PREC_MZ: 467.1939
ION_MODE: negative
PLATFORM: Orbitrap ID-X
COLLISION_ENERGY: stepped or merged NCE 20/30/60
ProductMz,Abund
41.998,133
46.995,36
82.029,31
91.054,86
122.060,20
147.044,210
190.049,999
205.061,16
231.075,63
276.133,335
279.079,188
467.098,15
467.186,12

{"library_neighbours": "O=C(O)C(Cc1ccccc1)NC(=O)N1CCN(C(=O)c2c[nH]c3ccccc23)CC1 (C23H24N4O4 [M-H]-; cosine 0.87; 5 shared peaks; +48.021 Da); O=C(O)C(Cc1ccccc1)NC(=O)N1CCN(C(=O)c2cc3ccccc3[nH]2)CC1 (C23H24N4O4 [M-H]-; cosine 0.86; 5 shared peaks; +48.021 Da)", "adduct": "[M-H]-", "neutral_mass": "468.2009", "candidate_formulas": "C23H36Cl2F2O3 (+0.5 ppm), C24H28N4O6 (+0.6 ppm), C23H33ClN2O6 (-3.3 ppm), C19H36F4O4S2 (+4.4 ppm); 119 CHNOPSFCl formulas within 5 ppm", "formula": "C24H28N4O6", "precursor_ion": "C24H27N4O6-", "fragments": "190.049 C8H6N4O2-; 147.044 C7H5N3O-; 41.998 CNO-", "smiles": "O=C(O)C(Cc1ccccc1)NC(=O)N1CCN(C(=O)NC(Cc2ccccc2)C(=O)O)CC1"}
